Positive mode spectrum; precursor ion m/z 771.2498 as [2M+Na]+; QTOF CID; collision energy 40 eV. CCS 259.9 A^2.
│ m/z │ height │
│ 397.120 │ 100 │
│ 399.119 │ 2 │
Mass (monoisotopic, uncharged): 374.1300. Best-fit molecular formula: C19H22N2O4S.
